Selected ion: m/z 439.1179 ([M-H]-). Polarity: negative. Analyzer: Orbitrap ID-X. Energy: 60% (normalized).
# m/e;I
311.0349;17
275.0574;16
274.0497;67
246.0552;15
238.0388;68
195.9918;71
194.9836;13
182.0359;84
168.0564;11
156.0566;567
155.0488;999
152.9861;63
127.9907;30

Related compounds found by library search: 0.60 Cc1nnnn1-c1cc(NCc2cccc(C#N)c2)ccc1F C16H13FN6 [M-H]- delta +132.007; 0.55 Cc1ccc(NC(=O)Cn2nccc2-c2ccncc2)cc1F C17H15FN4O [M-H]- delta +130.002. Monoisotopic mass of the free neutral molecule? 440.1251. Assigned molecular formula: C22H21ClN4O4. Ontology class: N-alkylindoles. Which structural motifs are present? carboxylic acid; benzene ring; pyridine; indole; aryl chloride. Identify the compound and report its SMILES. CC(C)Oc1ncc(-c2nc(-c3cccc4c3ccn4CCCC(=O)O)no2)cc1Cl.
